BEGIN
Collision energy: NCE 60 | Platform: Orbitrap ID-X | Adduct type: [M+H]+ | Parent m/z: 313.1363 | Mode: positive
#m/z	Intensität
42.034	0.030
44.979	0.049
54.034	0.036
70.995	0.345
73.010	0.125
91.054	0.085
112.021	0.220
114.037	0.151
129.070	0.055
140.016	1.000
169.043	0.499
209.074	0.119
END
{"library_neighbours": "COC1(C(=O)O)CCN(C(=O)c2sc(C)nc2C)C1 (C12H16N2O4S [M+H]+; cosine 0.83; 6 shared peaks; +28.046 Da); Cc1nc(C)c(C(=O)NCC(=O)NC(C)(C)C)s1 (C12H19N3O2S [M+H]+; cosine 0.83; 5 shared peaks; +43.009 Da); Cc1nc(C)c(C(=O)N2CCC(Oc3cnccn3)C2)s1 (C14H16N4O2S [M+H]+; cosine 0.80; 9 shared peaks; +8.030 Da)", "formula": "C18H20N2OS", "fragments": "209.074 C10H13N2OS+, 169.043 C7H9N2OS+, 140.016 C6H6NOS+, 129.070 C10H9+, 114.037 C5H8NS+, 112.021 C5H6NS+, 91.054 C7H7+, 54.034 C3H4N+", "rdbe": "10", "smiles": "Cc1nc(C)c(C(=O)N2CC3(CC(c4ccccc4)C3)C2)s1", "name": "2-(2,4-dimethyl-1,3-thiazole-5-carbonyl)-6-phenyl-2-azaspiro[3.3]heptane"}
